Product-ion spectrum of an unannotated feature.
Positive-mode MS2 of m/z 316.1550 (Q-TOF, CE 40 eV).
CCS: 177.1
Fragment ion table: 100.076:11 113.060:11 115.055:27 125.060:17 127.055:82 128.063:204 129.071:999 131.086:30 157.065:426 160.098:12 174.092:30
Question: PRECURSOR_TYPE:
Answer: [M+H]+
Question: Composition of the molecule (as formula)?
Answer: C18H21NO4
Question: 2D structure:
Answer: C1(CC(=O)O)(NC(=O)C2C3Cc4ccccc4C32)CCOCC1
